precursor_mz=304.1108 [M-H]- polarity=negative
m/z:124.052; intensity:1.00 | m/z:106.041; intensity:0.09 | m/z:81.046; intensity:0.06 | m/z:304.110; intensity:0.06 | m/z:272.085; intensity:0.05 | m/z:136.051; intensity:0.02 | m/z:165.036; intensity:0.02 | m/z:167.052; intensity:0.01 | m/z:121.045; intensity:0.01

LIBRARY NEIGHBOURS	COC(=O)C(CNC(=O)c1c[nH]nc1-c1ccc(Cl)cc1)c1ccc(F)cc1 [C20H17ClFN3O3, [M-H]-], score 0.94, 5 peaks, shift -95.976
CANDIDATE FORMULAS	C17H20ClNO2 (-0.6 ppm), C15H16FN3O3 (+1.7 ppm), C13H15F4N3O (+9.7 ppm); 41 CHNOPSFCl formulas within 10 ppm
FORMULA	C15H16FN3O3
SMILES	C(CNC(=O)c1cn[nH]c1C)(C(=O)OC)c1ccc(F)cc1
NAME	methyl 2-(4-fluorophenyl)-3-[(5-methyl-1H-pyrazol-4-yl)formamido]propanoate
INSTRUMENT	Bruker timsTOF Pro 2
COLLISION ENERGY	20 eV
CCS	176.4
